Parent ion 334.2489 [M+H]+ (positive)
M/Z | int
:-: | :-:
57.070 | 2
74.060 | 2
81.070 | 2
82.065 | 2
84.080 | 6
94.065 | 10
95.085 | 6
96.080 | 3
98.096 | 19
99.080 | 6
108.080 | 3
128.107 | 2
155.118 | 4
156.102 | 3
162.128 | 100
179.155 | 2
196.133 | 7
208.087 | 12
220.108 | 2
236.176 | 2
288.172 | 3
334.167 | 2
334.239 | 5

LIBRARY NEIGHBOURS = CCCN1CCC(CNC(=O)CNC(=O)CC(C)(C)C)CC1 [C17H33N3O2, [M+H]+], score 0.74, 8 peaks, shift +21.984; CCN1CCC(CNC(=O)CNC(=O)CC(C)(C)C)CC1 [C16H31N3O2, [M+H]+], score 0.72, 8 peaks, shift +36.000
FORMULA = C19H31N3O2
FRAGMENTS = 196.133 C11H18NO2+; 162.128 C11H16N+; 156.102 C8H14NO2+; 155.118 C8H15N2O+; 99.080 C6H11O+; 98.096 C6H12N+; 94.065 C6H8N+; 84.080 C5H10N+
SMILES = Cn1cccc1C1CCCCCN1C(=O)CNC(=O)CC(C)(C)C
INSTRUMENT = Orbitrap ID-X
COLLISION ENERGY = 30% (normalized)
